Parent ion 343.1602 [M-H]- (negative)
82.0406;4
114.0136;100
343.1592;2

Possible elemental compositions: C10H26ClFN8S (+0.3 ppm), C18H24N4OS (+1.1 ppm), C16H26FN2O3P (+2.8 ppm), C14H26F2O7 (+8.2 ppm); 49 CHNOPSFCl formulas within 10 ppm
Which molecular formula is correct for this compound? C18H24N4OS
Annotate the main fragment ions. 114.0136 C3H4N3S-; 82.0406 C3H4N3-
Putative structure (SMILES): Cc1nnc(SCCC(=O)NC(C)c2ccc3c(c2)CCCC3)[nH]1
Which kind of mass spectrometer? Bruker timsTOF Pro 2
Which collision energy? 20/40/60 eV combined
Collision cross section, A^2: 188.1
